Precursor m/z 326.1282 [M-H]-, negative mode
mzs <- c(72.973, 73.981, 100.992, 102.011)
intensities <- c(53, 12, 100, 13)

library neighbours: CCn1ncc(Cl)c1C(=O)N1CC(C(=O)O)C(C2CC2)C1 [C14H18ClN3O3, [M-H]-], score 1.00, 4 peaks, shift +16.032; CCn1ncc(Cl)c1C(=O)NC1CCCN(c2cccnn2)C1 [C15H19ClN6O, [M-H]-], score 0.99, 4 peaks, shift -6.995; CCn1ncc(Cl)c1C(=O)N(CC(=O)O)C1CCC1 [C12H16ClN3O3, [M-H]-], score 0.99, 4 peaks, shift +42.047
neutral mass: 327.1350
formula: C15H22ClN3O3
smiles: CCn1ncc(Cl)c1C(=O)N1CCCC(C(C)(C)C(=O)O)C1
name: 2-[1-(4-chloro-1-ethyl-1H-pyrazole-5-carbonyl)piperidin-3-yl]-2-methylpropanoic acid
instrument: Bruker timsTOF Pro 2
collision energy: 60 eV
ccs: 176.4
